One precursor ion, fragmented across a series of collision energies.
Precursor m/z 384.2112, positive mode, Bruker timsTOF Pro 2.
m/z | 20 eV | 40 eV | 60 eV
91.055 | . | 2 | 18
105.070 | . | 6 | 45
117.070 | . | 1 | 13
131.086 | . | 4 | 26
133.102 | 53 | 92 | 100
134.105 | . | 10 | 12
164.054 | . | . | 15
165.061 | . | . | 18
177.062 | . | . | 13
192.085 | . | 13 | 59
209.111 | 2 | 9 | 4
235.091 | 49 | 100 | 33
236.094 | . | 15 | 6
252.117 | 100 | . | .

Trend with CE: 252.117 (C12H18N3OS+) dominant early, 133.102 (C10H13+) dominant late.
How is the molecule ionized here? [M+H]+. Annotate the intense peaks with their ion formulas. 252.117 C12H18N3OS+; 235.091 C12H15N2OS+; 192.085 C11H14NS+; 177.062 C10H11NS+; 165.061 C9H11NS+; 164.054 C9H10NS+; 133.102 C10H13+; 131.086 C10H11+. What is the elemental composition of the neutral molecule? C22H29N3OS. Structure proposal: Cc1ccc(C(C)NC(=O)N2CCC(c3nc4c(s3)CCC4)CC2)cc1C. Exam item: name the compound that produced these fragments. 4-{4H,5H,6H-cyclopenta[d][1,3]thiazol-2-yl}-N-[1-(3,4-dimethylphenyl)ethyl]piperidine-1-carboxamide.
